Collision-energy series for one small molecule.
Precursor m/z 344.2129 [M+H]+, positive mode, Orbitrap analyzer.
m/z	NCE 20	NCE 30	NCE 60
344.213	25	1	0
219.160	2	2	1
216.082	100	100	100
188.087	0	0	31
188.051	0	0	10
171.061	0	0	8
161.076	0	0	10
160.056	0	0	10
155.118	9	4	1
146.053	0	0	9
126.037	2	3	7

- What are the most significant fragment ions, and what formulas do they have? 216.082 C13H11FNO+, 188.087 C12H11FN+, 188.051 C11H7FNO+, 160.056 C10H7FN+
- Chemical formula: C20H26FN3O
- SMILES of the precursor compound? c1c(-c2ccc(F)cc2)cc(C(=O)N2CCN(CCC)CC2)n1CC
- Name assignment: 1-[1-ETHYL-4-(4-FLUOROPHENYL)-1H-PYRROLE-2-CARBONYL]-4-PROPYLPIPERAZINE
